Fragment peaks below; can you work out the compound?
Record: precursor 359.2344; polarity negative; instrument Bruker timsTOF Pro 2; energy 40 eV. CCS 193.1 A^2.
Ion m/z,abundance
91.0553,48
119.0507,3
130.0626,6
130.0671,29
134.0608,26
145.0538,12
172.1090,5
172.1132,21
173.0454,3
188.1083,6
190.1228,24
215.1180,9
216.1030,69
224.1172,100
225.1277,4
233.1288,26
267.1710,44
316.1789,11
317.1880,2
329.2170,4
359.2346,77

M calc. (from [M-H]-): 359.2344 + 1.0073 = 360.2417 Da
Only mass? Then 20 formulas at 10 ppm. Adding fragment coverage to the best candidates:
C14H32N8OS -0.8 ppm, 82%
C21H32N2O3 +1.1 ppm, 98%
C19H29FN6 -5.8 ppm, 73%
C17H28N8O +8.5 ppm, 98%
Explained-intensity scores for C21H32N2O3 and C17H28N8O are indistinguishable; the molecular formula is C21H32N2O3 (+1.1 ppm, RDBE 7).
How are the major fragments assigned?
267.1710 C14H23N2O3-, loss of C7H8
224.1172 C11H16N2O3-, loss of C10H15
216.1030 C13H14NO2-, loss of C8H17NO
130.0671 C9H8N-, loss of C12H23NO3
91.0553 C7H7-, loss of C14H24N2O3
Verdict: Cc1ccc(C(=O)NC(C(=O)NC(C)CCC2CCCO2)C(C)C)cc1 (formula C21H32N2O3).
